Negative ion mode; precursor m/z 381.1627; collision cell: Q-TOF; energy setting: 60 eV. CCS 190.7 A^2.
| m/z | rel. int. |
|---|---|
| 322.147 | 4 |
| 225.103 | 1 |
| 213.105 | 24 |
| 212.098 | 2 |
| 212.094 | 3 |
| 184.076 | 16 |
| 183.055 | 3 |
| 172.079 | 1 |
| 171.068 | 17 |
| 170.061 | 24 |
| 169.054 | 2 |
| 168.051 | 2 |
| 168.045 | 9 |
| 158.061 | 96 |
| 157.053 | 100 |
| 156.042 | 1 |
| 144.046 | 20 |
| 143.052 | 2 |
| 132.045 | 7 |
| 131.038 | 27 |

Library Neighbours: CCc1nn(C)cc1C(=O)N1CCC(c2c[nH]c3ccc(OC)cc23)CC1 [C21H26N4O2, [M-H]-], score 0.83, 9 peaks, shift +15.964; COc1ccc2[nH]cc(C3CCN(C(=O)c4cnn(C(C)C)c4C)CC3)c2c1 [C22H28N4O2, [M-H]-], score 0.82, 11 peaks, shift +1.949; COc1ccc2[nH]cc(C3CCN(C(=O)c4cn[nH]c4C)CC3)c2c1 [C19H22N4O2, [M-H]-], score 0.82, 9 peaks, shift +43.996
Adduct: [M-H]-
Formula: C22H23FN2O3
Smiles: COc1ccc2[nH]cc(C3CCN(Cc4ccc(C(=O)O)cc4F)CC3)c2c1
